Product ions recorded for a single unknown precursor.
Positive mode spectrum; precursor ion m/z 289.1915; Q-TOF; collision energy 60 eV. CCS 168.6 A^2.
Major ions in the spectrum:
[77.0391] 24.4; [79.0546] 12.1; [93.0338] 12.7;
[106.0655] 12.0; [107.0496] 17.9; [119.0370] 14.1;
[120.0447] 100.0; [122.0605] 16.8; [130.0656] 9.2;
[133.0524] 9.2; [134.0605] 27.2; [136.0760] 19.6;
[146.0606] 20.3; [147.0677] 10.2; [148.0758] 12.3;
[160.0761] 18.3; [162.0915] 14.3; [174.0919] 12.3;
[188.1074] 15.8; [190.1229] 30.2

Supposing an [M+H]+ ion, M works out to 289.1915 - 1.0073 = 288.1842 Da.
Mass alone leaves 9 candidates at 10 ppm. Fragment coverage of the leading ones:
C10H24N8S -0.8 ppm, 12%
C17H24N2O2 +1.5 ppm, 100%
C7H22F2N8O2 +2.9 ppm, 16%
C12H25ClN6 +4.5 ppm, 84%
C10H21FN8O +6.9 ppm, 51%
C17H24N2O2 was retained as the molecular formula: +1.5 ppm, RDBE 7, best fragment agreement.
Peak-by-peak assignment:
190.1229 C12H16NO+, loss of C5H9NO
160.0761 C10H10NO+, loss of C7H15NO
146.0606 C9H8NO+, loss of C8H17NO
136.0760 C8H10NO+, loss of C9H15NO
134.0605 C8H8NO+, loss of C9H17NO
120.0447 C7H6NO+, loss of C10H19NO
77.0391 C6H5+, loss of C11H20N2O2; phenyl
Taken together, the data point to C1CCC(C)CN1c1ccccc1OCC(=O)NC1CC1 (C17H24N2O2).
